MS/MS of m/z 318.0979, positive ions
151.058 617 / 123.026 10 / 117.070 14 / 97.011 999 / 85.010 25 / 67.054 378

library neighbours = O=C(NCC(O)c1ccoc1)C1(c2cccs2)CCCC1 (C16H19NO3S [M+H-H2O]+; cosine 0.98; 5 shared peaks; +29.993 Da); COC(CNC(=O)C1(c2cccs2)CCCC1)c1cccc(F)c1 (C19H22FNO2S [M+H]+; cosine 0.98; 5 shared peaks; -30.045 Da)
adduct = [M+H]+
formula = C17H19NOS2
precursor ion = C17H20NOS2+
fragments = 151.058 C9H11S+; 97.011 C5H5S+; 67.054 C5H7+
smiles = CSc1ccccc1NC(=O)C1(c2cccs2)CCCC1
instrument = Orbitrap ID-X
collision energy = NCE 60
